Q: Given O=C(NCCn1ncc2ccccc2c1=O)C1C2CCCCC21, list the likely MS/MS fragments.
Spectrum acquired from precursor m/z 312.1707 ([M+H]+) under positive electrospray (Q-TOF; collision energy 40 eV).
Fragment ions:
mass = np.array([173.0714, 166.1234, 147.0562, 132.0452, 123.0810, 105.0705, 95.0863, 93.0708, 81.0710, 81.0345, 79.0550, 77.0395, 67.0551])
abundance = np.array([1000, 121, 23, 47, 580, 42, 717, 69, 63, 143, 287, 54, 99])
CCS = 178.8
